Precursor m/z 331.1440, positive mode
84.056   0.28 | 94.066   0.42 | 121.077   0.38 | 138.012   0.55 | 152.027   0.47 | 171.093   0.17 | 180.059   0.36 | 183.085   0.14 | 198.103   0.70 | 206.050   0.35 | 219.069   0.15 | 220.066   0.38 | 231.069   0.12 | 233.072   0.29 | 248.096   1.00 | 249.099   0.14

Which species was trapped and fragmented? [M+H]+. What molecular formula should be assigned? C16H19ClN6. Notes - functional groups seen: benzene ring, pyrazole, aryl chloride. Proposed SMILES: CC(C)c1c(NCc2ncnn2C)cnn1-c1ccccc1Cl. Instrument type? Bruker timsTOF Pro 2. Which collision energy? 40 eV. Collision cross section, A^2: 178.0.
